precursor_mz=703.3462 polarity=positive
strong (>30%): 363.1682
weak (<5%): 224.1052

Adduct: [2M+Na]+
Formula: C20H24N2O3
Smiles: O=C(NC1CC2CCC1O2)N1CCCC2(C=Cc3ccccc3O2)C1
Instrument: Bruker timsTOF Pro 2
Collision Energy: 40 eV
Ccs: 254.3
